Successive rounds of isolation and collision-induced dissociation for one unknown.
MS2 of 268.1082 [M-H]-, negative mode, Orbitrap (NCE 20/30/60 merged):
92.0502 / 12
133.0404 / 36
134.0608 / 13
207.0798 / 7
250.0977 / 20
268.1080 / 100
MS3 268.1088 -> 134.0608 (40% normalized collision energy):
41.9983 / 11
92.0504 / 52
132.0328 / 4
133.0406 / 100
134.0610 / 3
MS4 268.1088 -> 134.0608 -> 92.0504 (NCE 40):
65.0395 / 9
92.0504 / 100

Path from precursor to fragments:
C15H14N3O2- -(C7H6N2O)-> C8H8NO- -(C2H2O)-> C6H6N-
Which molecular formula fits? C15H15N3O2. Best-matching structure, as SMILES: O=C(C)Nc1ccc(C(=O)Nc2ccccc2N)cc1. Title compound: Tacedinaline.
